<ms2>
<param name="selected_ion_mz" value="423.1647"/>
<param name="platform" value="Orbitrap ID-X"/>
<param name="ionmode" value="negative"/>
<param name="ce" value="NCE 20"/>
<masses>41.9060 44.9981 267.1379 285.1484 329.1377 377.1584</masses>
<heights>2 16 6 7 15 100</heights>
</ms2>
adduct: [M+HCOO]-
neutral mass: 378.1679
candidate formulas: C12H18F4N10 (+3.4 ppm), C20H26O7 (-3.6 ppm), C16H22F4N4O2 (-3.7 ppm), C12H27FN2O10 (+4.0 ppm), C15H23N8O2P (-4.4 ppm); 43 CHNOPSFCl formulas within 5 ppm
formula: C20H26O7
class: Gamma butyrolactones
smiles: CC1CC2OCC3(O)CCC(O)C(C14CC(c1ccoc1)OC4=O)C23CO
name: challenge-201
